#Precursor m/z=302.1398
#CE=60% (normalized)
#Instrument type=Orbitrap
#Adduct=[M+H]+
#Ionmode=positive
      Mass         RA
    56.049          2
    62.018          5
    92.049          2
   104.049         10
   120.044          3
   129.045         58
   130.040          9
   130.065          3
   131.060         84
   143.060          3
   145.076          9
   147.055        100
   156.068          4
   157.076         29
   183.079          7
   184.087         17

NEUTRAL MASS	301.1327
PRECURSOR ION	C18H16N5+
FRAGMENTS	184.087 C11H10N3+; 157.076 C10H9N2+; 145.076 C9H9N2+; 131.060 C8H7N2+; 129.045 C8H5N2+
FORMULA	C18H15N5
RDBE	14
GROUPS	aniline nitrogen; benzene ring; imidazole
SMILES	c1ccc2nc(N3CC(n4cnc5ccccc54)C3)cnc2c1
